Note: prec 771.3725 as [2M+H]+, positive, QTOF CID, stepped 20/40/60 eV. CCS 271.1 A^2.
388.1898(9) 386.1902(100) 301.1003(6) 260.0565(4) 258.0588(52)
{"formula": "C21H27N3O2S", "precursor_ion": "C42H55N6O4S2+", "fragments": "301.1003 C16H17N2O2S+; 258.0588 C14H12NO2S+", "smiles": "CCNC(=O)c1cccc(CNC(=O)c2ccc(CN3CCCCC3)s2)c1"}
